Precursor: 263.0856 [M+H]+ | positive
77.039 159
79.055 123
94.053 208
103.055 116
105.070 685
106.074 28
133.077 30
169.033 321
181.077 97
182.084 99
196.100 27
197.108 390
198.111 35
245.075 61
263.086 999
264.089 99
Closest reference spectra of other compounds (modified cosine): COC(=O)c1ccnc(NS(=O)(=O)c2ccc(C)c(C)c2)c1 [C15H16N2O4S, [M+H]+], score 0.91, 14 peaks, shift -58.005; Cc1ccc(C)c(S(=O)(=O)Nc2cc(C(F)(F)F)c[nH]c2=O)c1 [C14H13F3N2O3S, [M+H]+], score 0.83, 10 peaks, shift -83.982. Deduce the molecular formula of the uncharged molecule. C13H14N2O2S. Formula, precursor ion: C13H15N2O2S+. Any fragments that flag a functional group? 77.039 = phenyl. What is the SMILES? Cc1ccc(S(=O)(=O)Nc2ccccn2)cc1C. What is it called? 3,4-dimethyl-N-(pyridin-2-yl)benzene-1-sulfonamide. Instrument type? Bruker timsTOF Pro 2. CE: 20/40/60 eV combined. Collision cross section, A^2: 159.7.
